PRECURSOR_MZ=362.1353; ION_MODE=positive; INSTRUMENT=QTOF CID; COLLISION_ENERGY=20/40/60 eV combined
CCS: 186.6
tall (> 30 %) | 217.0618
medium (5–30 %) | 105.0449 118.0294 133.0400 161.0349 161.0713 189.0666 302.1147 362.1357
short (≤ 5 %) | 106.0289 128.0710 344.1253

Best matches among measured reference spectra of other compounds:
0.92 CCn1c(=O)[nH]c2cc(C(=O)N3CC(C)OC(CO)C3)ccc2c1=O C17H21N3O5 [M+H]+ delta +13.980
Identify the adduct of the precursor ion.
[M+H]+
MolecularFormula:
C17H19N3O6
Precursor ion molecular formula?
C17H20N3O6+
Detected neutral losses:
H2O (water) to 344.1253, C2H4O2 (acetic acid) to 302.1147
Groups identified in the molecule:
carboxylic acid; amide; benzene ring; morpholine; pyrimidine
Can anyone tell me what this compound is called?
2-[4-(3-ethyl-2,4-dioxo-1,2,3,4-tetrahydroquinazoline-7-carbonyl)morpholin-2-yl]acetic acid
2D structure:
CCn1c(=O)[nH]c2cc(C(=O)N3CCOC(CC(=O)O)C3)ccc2c1=O
